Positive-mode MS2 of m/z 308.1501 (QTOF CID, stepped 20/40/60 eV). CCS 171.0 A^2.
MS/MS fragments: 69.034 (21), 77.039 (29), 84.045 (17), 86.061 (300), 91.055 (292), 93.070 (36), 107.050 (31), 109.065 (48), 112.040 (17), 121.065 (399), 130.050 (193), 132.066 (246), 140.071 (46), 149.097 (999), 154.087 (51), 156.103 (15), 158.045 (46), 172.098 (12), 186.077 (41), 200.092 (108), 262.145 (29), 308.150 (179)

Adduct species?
[M+H]+
Chemical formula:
C16H21NO5
Detected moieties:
carboxylic acid; amide; benzene ring; morpholine
Resolved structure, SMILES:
CCC(Oc1cccc(C)c1)C(=O)N1CCOC(C(=O)O)C1
